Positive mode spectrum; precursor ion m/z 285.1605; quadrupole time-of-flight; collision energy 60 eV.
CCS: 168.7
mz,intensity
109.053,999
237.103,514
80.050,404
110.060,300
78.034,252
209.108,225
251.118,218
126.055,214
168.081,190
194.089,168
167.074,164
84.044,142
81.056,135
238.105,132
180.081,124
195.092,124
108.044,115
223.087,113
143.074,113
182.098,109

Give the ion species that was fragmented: [M+H]+
MolecularFormula: C17H20N2O2
Structure, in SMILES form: CCc1cccc(CC)c1NC(=O)c1ccn(C)c(=O)c1
